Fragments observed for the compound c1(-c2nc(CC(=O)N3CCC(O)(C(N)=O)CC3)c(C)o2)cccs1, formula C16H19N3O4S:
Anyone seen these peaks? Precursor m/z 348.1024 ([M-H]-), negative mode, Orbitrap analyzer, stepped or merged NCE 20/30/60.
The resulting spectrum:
143.0822;100,
348.1024;33,
41.9981;11,
82.9957;10,
204.0120;8,
178.0327;8,
221.0386;6,
98.0607;5
